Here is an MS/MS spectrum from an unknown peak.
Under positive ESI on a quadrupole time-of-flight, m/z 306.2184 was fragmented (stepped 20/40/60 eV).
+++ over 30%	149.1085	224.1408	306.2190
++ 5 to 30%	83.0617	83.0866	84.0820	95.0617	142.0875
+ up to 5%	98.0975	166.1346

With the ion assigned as [M+H]+, the free molecule has mass 306.2184 - 1.0073 = 305.2111.
Candidates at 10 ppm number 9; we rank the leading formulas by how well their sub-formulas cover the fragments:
C17H27N3O2 +2.6 ppm, 100%
C15H32NO3P -2.8 ppm, 96%
C10H27N9S +0.4 ppm, 85%
Note: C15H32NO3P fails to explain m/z 83.0617, but C17H27N3O2 accounts for it as C4H7N2+.
On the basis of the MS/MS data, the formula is C17H27N3O2 (+2.6 ppm; 6 rings and double bonds).
Observed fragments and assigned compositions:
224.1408 C11H18N3O2+, loss of C6H10
149.1085 C9H13N2+, loss of C8H15NO2
142.0875 C7H12NO2+, loss of C10H16N2
95.0617 C5H7N2+, loss of C12H21NO2
84.0820 C5H10N+, loss of C12H18N2O2; tetrahydropyridinium (piperidine type)
83.0866 C6H11+, loss of C11H17N3O2
83.0617 C4H7N2+, loss of C13H21NO2
Structural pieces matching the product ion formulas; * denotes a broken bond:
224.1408 *OCC(=O)N1CCCCC1c1ccnn1C
149.1085 *CCCCC(*)c1ccnn1C
142.0875 *OCC(=O)N1CCCCC1*
95.0617 *C(*)c1ccnn1C
Result: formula C17H27N3O2, SMILES Cn1nccc1C1CCCCN1C(=O)COC1CCCCC1
